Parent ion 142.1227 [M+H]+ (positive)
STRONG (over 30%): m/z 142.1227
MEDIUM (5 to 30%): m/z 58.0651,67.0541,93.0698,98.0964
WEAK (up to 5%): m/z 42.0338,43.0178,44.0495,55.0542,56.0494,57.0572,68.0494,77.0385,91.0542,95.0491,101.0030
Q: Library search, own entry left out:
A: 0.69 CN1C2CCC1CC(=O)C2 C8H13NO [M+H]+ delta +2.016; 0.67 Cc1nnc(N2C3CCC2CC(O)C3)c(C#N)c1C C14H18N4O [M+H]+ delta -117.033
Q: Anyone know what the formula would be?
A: C8H15NO
Q: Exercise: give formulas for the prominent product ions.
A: 98.0964 C6H12N+; 93.0698 C7H9+; 91.0542 C7H7+; 67.0541 C5H7+; 58.0651 C3H8N+
Q: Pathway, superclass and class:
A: Alkaloids; Ornithine alkaloids; Tropane alkaloids
Q: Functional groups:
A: alcohol, tertiary amine, piperidine, pyrrolidine
Q: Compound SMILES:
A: CN1C2CCC1CC(O)C2
Q: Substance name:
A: Tropine
Q: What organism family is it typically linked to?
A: Solanaceae
Q: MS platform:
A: Orbitrap ID-X
Q: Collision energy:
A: stepped or merged NCE 20/60
